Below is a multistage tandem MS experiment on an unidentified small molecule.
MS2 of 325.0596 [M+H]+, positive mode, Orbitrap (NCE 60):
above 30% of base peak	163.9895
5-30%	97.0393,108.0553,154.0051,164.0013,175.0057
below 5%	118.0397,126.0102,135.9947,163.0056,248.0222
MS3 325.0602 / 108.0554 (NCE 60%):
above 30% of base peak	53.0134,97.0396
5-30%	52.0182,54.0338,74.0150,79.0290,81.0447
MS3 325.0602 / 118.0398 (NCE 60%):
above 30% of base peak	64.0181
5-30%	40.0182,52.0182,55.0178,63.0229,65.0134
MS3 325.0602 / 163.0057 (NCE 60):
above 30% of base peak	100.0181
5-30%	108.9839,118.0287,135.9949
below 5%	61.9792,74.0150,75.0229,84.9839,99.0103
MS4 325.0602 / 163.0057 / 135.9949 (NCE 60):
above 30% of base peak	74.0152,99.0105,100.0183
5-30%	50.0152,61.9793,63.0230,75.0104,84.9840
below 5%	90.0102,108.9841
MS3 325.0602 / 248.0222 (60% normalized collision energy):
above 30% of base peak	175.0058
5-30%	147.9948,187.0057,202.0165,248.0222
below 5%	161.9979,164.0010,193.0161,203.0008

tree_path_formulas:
C15H10ClN6O+, minus C7H6N4O gives C8H4ClN2+, minus CHN gives C7H3ClN+
Composition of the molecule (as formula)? C15H9ClN6O. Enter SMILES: N#Cc1ccc(Cl)c(C(=O)Nc2cnn(-c3ncccn3)c2)c1.
